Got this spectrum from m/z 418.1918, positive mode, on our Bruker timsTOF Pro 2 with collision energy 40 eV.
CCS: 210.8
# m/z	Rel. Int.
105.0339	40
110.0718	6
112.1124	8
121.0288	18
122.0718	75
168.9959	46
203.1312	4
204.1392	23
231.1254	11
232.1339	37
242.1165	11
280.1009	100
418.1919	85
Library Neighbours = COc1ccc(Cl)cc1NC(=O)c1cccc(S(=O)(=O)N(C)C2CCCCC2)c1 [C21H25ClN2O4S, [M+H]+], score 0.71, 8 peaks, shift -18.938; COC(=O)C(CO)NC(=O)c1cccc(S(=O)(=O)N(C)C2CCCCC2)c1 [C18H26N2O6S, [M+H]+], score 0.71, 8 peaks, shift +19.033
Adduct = [M+H]+
Formula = C20H27N5O3S
Fragments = 280.1009 C14H18NO3S+; 168.9959 C7H5O3S+; 122.0718 C6H8N3+; 112.1124 C7H14N+; 105.0339 C7H5O+
Groups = amide; sulfonamide; benzene ring; piperidine
Smiles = CC1CC(C)CN(S(=O)(=O)c2cccc(C(=O)NCc3nnc4n3CCC4)c2)C1
